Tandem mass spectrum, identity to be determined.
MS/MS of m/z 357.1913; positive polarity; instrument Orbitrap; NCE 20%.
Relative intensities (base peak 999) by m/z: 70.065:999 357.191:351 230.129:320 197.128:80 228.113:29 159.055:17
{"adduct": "[M+H]+", "formula": "C19H24N4O3", "groups": "urea, benzene ring, pyrrolidine", "smiles": "Cc1cccc(-c2noc(C3CCCN3C(=O)NCC3CCCO3)n2)c1", "name": "2-[3-(3-METHYLPHENYL)-1,2,4-OXADIAZOL-5-YL]-N-[(OXOLAN-2-YL)METHYL]PYRROLIDINE-1-CARBOXAMIDE"}
